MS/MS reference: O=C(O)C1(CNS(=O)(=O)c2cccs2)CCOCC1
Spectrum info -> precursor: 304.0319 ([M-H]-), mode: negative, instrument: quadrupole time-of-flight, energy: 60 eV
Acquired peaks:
strong (>30%): 77.966 [NO2S-]
medium (5-30%): 161.969 [C4H4NO2S2-] 82.997 [C4H3S-]
CCS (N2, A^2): 163.0
